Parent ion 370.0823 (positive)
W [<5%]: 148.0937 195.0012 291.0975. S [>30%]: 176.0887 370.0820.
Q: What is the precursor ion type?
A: [M+H]+
Q: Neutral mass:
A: 369.0741
Q: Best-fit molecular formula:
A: C11H17F2N5O3S2
Q: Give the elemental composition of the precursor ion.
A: C11H18F2N5O3S2+
Q: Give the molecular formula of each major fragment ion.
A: 176.0887 C8H12F2NO+
Q: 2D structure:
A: CS(=O)(=O)Nc1nnc(NC(=O)C2CCN(CC(F)F)CC2)s1
Q: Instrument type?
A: Bruker timsTOF Pro 2
Q: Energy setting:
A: 20 eV
Q: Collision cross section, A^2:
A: 182.3
